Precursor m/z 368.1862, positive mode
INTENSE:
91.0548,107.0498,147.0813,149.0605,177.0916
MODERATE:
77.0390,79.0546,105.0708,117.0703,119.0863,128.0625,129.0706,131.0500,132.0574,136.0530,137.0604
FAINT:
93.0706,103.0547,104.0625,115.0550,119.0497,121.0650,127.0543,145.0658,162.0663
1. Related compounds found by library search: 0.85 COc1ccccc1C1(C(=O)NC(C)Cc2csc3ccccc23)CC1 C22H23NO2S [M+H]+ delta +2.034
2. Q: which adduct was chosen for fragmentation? [M+H]+
3. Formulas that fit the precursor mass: C22H25NO4 (+1.5 ppm), C12H23F2N7O4 (+2.6 ppm), C16H26N5O3P (+4.3 ppm); 52 CHNOPSFCl formulas within 10 ppm
4. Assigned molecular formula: C22H25NO4
5. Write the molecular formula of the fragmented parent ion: C22H26NO4+
6. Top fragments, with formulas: 177.0916 C11H13O2+, 107.0498 C7H7O+, 91.0548 C7H7+
7. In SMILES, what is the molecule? CC(C)(C(=O)NC1CCCOc2ccccc21)c1ccc2c(c1)OCCO2
8. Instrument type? Bruker timsTOF Pro 2
9. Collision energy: 60 eV
10. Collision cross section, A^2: 188.6
